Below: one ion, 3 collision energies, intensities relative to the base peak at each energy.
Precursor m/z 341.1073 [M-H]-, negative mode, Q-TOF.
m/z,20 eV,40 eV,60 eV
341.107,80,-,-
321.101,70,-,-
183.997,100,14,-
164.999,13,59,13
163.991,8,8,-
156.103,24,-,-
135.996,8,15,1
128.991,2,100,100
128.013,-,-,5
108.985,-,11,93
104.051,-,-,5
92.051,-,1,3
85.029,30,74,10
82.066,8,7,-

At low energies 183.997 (C8H4ClFNO-) dominates the spectrum; 128.991 (C6H3ClF-) does so at high energies.
Exercise: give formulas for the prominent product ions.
321.101 C16H18ClN2O3-; 183.997 C8H4ClFNO-; 156.103 C8H14NO2-; 135.996 C7H3ClN-; 128.991 C6H3ClF-; 108.985 C6H2Cl-; 85.029 C4H5O2-
Molecular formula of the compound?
C16H20ClFN2O3
Give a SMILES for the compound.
CC1CN(C(=O)NCc2ccc(Cl)cc2F)CC2(CCOC2)O1
